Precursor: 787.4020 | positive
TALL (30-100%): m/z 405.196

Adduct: [2M+Na]+
Neutral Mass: 382.2057
Formula: C23H27FN2O2
Instrument: Bruker timsTOF Pro 2
Collision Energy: 60 eV
Ccs: 279.9
